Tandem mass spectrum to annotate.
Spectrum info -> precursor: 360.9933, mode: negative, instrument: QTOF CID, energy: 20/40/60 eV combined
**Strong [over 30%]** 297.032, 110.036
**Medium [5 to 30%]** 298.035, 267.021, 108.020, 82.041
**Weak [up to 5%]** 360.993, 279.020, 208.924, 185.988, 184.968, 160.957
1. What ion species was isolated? [M-H]-
2. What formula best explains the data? C12H12Cl2N4O3S
3. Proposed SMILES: O=S(=O)(c1cc(Cl)cc(Cl)c1)N1CCOCC1c1nc[nH]n1
